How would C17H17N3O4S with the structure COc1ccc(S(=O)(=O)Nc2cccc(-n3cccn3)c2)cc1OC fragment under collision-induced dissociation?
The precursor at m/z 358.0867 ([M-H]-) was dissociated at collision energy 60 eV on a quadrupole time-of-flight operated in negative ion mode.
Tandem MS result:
95.0139 35
131.0606 17
158.0722 43
167.0617 29
168.0449 12
181.0762 11
182.0709 17
208.0880 36
209.0721 23
223.0882 9
236.0832 100
264.0778 27
